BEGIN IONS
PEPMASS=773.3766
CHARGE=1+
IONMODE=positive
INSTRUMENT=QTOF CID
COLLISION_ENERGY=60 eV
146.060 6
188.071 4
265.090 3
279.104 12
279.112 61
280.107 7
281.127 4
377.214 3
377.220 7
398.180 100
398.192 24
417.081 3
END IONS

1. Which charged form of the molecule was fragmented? [2M+Na]+
2. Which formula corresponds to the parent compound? C23H25N3O2
3. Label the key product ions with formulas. 281.127 C15H18N2NaO2+; 279.112 C17H15N2O2+; 188.071 C11H10NO2+; 146.060 C9H8NO+
4. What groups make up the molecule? amide, lactam, aniline nitrogen, benzene ring
5. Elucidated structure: O=C(Nc1ccccc1CN1CCc2ccccc21)C1CC(=O)N(C2CC2)C1
